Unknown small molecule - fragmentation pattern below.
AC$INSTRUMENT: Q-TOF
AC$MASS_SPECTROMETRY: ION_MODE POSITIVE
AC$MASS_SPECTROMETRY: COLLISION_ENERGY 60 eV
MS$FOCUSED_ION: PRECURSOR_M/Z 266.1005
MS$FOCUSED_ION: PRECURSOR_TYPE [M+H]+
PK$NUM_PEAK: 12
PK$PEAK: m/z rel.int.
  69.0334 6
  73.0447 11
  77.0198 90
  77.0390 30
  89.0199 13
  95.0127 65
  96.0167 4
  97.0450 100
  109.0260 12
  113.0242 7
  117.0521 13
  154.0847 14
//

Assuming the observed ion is [M+H]+, M is 266.1005 - 1.0073 = 265.0932 Da.
Elemental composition C11H14F3NO3 (+2.4 ppm, RDBE 4), picked from 18 formulas within 10 ppm.
Here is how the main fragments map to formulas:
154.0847 C6H11F3N+, loss of C5H4O3
117.0521 C6H7F2+, loss of C5H8FNO3
113.0242 C5H5O3+, loss of C6H10F3N
109.0260 C4H4F3+, loss of C7H11NO3
97.0450 C6H6F+, loss of C5H9F2NO3
95.0127 C5H3O2+, loss of C6H12F3NO
89.0199 C4H3F2+, loss of C7H12FNO3
77.0198 C3H3F2+, loss of C8H12FNO3
73.0447 C4H6F+, loss of C7H9F2NO3
Record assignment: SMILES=O=C(O)C1(C(=O)N2CCCC(C(F)(F)F)C2)CC1; formula=C11H14F3NO3
